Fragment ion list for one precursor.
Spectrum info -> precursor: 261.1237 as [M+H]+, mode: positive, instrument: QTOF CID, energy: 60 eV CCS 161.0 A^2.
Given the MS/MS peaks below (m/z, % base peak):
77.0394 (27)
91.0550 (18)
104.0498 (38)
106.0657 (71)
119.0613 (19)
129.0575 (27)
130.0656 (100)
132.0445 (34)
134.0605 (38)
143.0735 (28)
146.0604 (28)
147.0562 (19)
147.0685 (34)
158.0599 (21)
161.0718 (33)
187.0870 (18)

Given [M+H]+, one obtains M = 261.1237 - 1.0073 = 260.1164 Da.
We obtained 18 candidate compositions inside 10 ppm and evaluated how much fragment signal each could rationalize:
C14H16N2O3 +1.3 ppm, 100%
C8H17N6O2P +5.2 ppm, 90%
C7H13FN8O2 +7.2 ppm, 100%
Coverage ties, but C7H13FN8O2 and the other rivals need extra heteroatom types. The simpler C14H16N2O3 is right (+1.3 ppm; RDBE 8).
Given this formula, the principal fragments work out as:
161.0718 C9H9N2O+, loss of C5H8O2
147.0685 C9H9NO+, loss of C5H8NO2
146.0604 C9H8NO+, loss of C5H9NO2
143.0735 C10H9N+, loss of C4H8NO3
134.0605 C8H8NO+, loss of C6H9NO2
132.0445 C8H6NO+, loss of C6H11NO2
130.0656 C9H8N+, loss of C5H9NO3
106.0657 C7H8N+, loss of C7H9NO3
104.0498 C7H6N+, loss of C7H11NO3
These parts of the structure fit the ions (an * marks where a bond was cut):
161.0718 *Nc1cccc2c1CN(C)C2=O
147.0685 *c1cccc2c1CN(C)C2=O
146.0604 *c1cccc2c1CN(C)C2=O
134.0605 *c1cccc2c1CN(*)C2=O
Result: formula C14H16N2O3, SMILES CN1Cc2c(NC(=O)C3CCCO3)cccc2C1=O
Configuration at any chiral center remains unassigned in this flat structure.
